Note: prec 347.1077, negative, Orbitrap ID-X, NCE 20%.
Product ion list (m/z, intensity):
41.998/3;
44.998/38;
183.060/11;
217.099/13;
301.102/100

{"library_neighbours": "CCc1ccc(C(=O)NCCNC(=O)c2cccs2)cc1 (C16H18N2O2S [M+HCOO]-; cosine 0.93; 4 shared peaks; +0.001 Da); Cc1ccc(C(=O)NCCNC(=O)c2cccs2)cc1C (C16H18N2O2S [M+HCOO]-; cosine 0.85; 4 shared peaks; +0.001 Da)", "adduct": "[M+HCOO]-", "formula": "C16H18N2O2S", "fragments": "301.102 C16H17N2O2S-, 217.099 C12H13N2O2-, 183.060 C8H11N2OS-, 41.998 CNO-", "neutral_losses": "CH2O2 (formic acid from the adduct) to 301.102", "diagnostic_ions": "41.998 = cyanate", "groups": "amide, benzene ring, thiophene", "name": "N-{3-[(phenylacetyl)amino]propyl}thiophene-2-carboxamide", "smiles": "s1cccc1C(=O)NCCCNC(=O)Cc1ccccc1"}
